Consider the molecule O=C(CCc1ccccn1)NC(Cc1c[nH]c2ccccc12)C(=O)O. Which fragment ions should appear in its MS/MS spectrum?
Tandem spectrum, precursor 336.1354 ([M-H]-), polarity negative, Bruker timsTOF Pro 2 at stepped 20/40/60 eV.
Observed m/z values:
# + [0-5%]
132.0450 159.0925 163.0866 189.0666
# ++ [5-30%]
74.0251 116.0498 142.0661 149.0716 292.1467
# +++ [30-100%]
203.0828 207.0781 336.1370
